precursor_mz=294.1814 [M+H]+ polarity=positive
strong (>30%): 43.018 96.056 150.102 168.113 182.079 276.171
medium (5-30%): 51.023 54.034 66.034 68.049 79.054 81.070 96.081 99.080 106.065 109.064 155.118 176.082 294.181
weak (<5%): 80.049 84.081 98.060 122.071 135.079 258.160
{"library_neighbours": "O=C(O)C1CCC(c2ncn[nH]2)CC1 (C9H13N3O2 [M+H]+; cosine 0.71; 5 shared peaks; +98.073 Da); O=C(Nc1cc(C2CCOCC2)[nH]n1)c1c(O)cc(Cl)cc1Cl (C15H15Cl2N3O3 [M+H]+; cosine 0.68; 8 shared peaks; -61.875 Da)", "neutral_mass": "293.1739", "candidate_formulas": "C15H23N3O3 (+0.6 ppm), C8H23N9OS (-1.7 ppm), C10H24ClN7O (+3.5 ppm), C9H24N7O2P (+4.1 ppm); 6 CHNOPSFCl formulas within 5 ppm", "formula": "C15H23N3O3", "fragments": "276.171 C15H22N3O2+; 168.113 C8H14N3O+; 150.102 C8H12N3+", "smiles": "CC1CC(C)C(C(=O)Nc2cc(C3CCCOC3)[nH]n2)O1", "name": "3,5-dimethyl-N-[5-(oxan-3-yl)-1H-pyrazol-3-yl]oxolane-2-carboxamide", "instrument": "Orbitrap ID-X, MSn scans merged into one pseudo-MS2", "collision_energy": "merged NCE 20/30/40/60"}
